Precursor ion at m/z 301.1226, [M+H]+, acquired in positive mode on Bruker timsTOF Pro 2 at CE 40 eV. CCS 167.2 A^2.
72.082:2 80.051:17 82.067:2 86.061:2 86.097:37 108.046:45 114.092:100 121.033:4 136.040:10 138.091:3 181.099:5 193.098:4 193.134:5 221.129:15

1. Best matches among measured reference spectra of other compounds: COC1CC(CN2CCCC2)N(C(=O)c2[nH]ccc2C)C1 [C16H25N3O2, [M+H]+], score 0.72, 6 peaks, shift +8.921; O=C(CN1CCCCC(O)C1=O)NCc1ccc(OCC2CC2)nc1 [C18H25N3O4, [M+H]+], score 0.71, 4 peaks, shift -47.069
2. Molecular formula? C13H20N2O4S
3. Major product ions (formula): 114.092 C6H12NO+; 108.046 C6H6NO+; 86.097 C5H12N+
4. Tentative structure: O=S(C)(=O)CC(C)N(CC)C(=O)c1cc(C2CC2)no1
